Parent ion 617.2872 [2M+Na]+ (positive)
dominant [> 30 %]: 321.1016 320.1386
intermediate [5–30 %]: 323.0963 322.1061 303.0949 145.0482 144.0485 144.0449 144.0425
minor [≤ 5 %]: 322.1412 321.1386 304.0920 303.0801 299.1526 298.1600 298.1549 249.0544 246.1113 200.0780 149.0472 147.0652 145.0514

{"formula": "C17H19N3O2", "fragments": "144.0449 C9H6NO+, 144.0425 C7H7NNaO+", "groups": "amide; lactam; benzene ring; indole", "smiles": "O=C1CCC(NC(=O)c2ccc3cc[nH]c3c2)C2(CCC2)N1", "name": "N-{6-oxo-5-azaspiro[3.5]nonan-9-yl}-1H-indole-6-carboxamide", "instrument": "Bruker timsTOF Pro 2", "collision_energy": "40 eV", "ccs": "237.2"}
